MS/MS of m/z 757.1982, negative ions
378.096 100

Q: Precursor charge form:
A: [2M-H]-
Q: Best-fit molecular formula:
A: C19H16F3NO4
Q: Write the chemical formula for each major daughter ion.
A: 378.096 C19H15F3NO4-
Q: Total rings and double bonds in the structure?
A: 11
Q: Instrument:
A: Bruker timsTOF Pro 2
Q: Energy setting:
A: 20 eV
Q: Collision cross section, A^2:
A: 260.8
